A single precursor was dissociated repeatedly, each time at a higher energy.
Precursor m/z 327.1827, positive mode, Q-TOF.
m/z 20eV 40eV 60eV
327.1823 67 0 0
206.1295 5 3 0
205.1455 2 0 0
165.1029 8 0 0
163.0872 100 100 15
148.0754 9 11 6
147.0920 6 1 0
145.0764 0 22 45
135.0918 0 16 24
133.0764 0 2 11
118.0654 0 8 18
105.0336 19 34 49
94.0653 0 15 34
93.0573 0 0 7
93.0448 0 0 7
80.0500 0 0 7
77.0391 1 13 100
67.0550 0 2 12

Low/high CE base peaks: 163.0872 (C9H11N2O+) / 77.0391 (C6H5+).
Ion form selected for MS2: [M+H]+
Top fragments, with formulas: 163.0872 C9H11N2O+, 148.0754 C9H10NO+, 145.0764 C9H9N2+, 135.0918 C8H11N2+, 133.0764 C8H9N2+, 118.0654 C8H8N+, 105.0336 C7H5O+, 94.0653 C6H8N+
Write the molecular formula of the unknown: C18H22N4O2
Output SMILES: Cc1ncc(C(=O)NCCNC(=O)c2ccccc2)c(C(C)C)n1
